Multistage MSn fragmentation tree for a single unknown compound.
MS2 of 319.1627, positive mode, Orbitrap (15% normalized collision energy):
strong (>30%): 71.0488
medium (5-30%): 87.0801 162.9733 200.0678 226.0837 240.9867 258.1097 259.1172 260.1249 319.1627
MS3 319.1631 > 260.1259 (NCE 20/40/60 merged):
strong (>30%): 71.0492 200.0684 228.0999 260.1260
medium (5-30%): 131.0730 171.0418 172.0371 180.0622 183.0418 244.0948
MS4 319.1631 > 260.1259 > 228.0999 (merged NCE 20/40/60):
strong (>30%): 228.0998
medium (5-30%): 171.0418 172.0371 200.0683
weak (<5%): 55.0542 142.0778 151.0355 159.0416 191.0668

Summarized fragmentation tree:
C15H22F3N2O2+ -(C2H5NO)-> C13H17F3NO+ -(CH4O)-> C12H13F3N+
- What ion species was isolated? [M+H]+
- What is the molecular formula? C15H21F3N2O2
- Compound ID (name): fluvoxamine
- SMILES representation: COCCCCC(=NOCCN)c1ccc(C(F)(F)F)cc1
